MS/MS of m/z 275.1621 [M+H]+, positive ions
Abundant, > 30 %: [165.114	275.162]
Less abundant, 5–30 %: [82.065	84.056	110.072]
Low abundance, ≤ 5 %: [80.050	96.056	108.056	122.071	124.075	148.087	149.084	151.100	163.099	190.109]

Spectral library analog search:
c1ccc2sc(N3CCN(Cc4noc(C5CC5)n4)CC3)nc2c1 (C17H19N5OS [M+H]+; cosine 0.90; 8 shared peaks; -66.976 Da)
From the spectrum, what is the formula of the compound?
C13H18N6O
SMILES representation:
c1c[nH]c(N2CCN(Cc3noc(C4CC4)n3)CC2)n1
Instrument:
Bruker timsTOF Pro 2
CE:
20 eV
CCS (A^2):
164.6
